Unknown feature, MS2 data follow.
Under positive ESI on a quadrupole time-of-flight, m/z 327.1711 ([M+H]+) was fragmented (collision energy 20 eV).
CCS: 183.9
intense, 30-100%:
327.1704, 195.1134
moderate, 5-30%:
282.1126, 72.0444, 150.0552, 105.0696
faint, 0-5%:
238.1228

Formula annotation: C19H22N2O3
Moieties: amide, methoxy, benzene ring
Can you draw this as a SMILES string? COc1cc(C(=O)N(C)C)ccc1NC(=O)Cc1ccccc1C
